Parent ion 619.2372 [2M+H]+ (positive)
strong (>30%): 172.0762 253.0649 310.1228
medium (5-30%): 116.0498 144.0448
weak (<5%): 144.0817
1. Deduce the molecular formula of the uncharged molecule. C14H19N3O3S
2. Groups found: amide; sulfonamide; benzene ring
3. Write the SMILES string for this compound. NS(=O)(=O)N(Cc1ccc(C(=O)NC2CC2)cc1)C1CC1
4. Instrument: Bruker timsTOF Pro 2
5. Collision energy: stepped 20/40/60 eV
6. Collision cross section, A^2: 229.2
